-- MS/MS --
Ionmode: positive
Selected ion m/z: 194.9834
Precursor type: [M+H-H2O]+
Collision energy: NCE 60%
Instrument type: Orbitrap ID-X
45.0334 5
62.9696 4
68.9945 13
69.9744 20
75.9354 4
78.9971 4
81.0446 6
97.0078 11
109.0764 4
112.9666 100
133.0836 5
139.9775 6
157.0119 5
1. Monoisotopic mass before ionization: 211.9867
2. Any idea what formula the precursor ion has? C5H2F3N2OS+
3. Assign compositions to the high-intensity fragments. 68.9945 CF3+
4. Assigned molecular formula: C5H3F3N2O2S
5. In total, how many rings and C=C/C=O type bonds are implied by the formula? 4
6. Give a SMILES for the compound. Nc1nc(C(=O)O)c(C(F)(F)F)s1
